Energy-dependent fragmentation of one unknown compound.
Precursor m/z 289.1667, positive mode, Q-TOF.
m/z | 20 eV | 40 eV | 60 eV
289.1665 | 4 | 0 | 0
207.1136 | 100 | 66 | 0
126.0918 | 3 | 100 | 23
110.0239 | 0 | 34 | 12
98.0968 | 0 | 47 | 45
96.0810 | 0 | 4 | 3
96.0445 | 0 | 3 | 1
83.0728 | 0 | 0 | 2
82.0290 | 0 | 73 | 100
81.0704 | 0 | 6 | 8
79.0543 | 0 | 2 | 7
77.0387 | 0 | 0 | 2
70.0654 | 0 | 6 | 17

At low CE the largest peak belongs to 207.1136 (C11H15N2O2+); by high CE, 82.0290 (C4H4NO+) is largest.
Adduct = [M+H]+
Formula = C15H20N4O2
Smiles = Cc1cnn(CC2CCCCN2C(=O)c2cc(C)no2)c1
